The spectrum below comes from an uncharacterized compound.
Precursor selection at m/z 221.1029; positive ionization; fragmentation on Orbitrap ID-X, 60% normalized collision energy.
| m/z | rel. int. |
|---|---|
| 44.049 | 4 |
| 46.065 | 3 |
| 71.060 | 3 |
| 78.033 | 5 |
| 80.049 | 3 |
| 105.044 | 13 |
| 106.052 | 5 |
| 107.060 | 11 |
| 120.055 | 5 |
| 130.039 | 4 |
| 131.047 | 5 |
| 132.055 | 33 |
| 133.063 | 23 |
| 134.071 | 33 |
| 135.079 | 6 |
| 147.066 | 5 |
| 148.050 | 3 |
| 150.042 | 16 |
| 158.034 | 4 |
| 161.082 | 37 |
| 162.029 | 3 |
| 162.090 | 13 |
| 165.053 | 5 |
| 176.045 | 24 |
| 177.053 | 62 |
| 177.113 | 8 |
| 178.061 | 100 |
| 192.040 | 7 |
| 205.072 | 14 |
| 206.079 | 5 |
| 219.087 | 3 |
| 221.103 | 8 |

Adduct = [M+H]+
Formula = C10H12N4O2
Smiles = c1(C(=O)O)cc2c(N(C)C)ncnc2n1C
